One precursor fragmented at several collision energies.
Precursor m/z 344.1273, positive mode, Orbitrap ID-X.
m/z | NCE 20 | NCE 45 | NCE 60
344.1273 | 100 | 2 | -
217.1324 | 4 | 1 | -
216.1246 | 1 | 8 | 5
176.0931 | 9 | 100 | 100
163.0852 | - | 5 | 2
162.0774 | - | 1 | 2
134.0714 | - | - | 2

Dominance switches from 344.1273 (C17H19ClN5O+) to 176.0931 (C8H10N5+) across the collision energy range.
{"adduct": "[M+H]+", "fragments": "176.0931 C8H10N5+", "formula": "C17H18ClN5O", "smiles": "CCc1cc(N2CCC(Oc3ccc(Cl)cc3)C2)n2ncnc2n1"}
